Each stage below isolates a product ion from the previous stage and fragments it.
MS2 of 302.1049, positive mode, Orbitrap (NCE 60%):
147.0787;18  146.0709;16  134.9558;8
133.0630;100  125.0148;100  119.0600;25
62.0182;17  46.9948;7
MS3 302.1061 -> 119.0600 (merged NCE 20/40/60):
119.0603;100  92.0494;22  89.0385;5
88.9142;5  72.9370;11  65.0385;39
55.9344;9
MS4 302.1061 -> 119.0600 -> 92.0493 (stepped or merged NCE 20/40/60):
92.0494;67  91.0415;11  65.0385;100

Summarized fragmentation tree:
C16H17ClN3O+ -(C9H10ClNO)-> C7H7N2+ -(CHN)-> C6H6N+
ADDUCT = [M+H]+
FORMULA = C16H16ClN3O
SMILES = n1c(NCCO)n(Cc2cccc(Cl)c2)c2ccccc12
